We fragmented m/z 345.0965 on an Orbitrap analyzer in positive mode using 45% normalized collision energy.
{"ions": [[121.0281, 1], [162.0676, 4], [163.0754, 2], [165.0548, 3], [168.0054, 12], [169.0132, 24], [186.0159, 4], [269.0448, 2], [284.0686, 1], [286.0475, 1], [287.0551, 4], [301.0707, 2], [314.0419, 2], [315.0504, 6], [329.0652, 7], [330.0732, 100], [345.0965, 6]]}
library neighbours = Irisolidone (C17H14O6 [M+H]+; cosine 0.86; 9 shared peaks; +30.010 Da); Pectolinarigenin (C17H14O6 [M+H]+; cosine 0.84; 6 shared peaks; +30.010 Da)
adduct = [M+H]+
neutral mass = 344.0896
candidate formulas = C19H15ClF2N2 (+0.1 ppm), C18H16O7 (-1.1 ppm), C14H12F4N4O2 (-1.2 ppm), C17H19F3S2 (+3.5 ppm); 50 CHNOPSFCl formulas within 5 ppm
formula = C18H16O7
fragments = 330.0732 C17H14O7+; 329.0652 C17H13O7+; 315.0504 C16H11O7+
np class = Shikimates and Phenylpropanoids > Flavonoids > Flavones
name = Eupatilin
smiles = COc1ccc(-c2cc(=O)c3c(O)c(OC)c(O)cc3o2)cc1OC
main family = Asteraceae
